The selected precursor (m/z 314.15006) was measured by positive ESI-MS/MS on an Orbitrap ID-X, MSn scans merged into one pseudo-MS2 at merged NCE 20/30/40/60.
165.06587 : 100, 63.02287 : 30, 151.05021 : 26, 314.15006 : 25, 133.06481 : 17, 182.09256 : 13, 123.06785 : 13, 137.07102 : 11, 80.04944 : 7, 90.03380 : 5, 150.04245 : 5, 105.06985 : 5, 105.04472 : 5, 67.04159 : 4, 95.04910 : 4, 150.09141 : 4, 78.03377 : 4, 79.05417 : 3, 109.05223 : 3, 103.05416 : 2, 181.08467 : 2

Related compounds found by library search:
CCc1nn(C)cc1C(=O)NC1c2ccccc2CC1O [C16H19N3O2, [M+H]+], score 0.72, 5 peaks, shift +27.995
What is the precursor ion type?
[M+H]+
State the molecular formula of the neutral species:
C17H19N3O3
Assign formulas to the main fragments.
182.09256 C8H12N3O2+; 165.06587 C8H9N2O2+; 151.05021 C7H7N2O2+; 137.07102 C7H9N2O+; 133.06481 C9H9O+; 123.06785 C7H9NO+; 80.04944 C5H6N+; 63.02287 C5H3+
SMILES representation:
COc1cc(CNC(=O)NC2c3ccccc3CC2O)ccn1
